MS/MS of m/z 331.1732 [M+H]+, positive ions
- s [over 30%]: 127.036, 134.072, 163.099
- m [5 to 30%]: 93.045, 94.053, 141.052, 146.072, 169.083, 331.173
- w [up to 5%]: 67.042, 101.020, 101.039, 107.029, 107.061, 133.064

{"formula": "C18H20F2N4", "groups": "secondary amine; benzene ring; pyridine; aryl fluoride", "smiles": "CC(C)C(NCCc1nnc2ccccn12)c1ccc(F)c(F)c1", "instrument": "Bruker timsTOF Pro 2", "collision_energy": "stepped 20/40/60 eV", "ccs": "178.3"}
